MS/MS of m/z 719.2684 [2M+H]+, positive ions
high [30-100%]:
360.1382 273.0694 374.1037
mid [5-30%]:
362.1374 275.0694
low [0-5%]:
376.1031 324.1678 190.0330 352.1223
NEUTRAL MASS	359.1304
FORMULA	C18H21N3O3S
PRECURSOR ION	C36H43N6O6S2+
FRAGMENTS	273.0694 C14H13N2O2S+
GROUPS	amide; benzene ring; morpholine; thiazole
SMILES	CCc1ncc(C(=O)Nc2ccc(C)c(C(=O)N3CCOCC3)c2)s1
INSTRUMENT	Bruker timsTOF Pro 2
COLLISION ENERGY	20/40/60 eV combined
CCS	261.7
